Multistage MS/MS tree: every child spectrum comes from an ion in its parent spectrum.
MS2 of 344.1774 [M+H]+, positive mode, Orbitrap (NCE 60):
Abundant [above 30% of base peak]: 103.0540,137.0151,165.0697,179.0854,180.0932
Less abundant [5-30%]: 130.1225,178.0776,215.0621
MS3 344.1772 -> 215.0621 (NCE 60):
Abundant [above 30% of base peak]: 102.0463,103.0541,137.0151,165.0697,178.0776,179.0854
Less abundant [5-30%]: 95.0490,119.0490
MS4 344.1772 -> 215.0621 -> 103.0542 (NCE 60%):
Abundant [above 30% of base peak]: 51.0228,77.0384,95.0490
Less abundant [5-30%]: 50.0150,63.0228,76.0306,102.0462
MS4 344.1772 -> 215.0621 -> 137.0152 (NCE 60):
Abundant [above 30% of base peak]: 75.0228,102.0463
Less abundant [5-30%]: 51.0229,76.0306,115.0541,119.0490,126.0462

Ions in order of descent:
C21H27ClNO+ -(C7H15NO)-> C14H12Cl+ -(C6H5Cl)-> C8H7+
C21H27ClNO+ -(C7H15NO)-> C14H12Cl+ -(C6H6)-> C8H6Cl+
- Molecular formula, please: C21H26ClNO
- So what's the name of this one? clemastine
- Output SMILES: CN1CCCC1CCOC(C)(c1ccccc1)c1ccc(Cl)cc1
